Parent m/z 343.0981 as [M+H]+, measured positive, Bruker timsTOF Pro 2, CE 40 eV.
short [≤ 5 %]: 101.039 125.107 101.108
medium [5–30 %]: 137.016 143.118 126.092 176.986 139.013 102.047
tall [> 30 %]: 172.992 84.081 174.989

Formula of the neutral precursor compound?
C16H20Cl2N2O2
Resolved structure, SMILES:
CC(=O)NC1CCCN(C(=O)C(C)c2c(Cl)cccc2Cl)C1
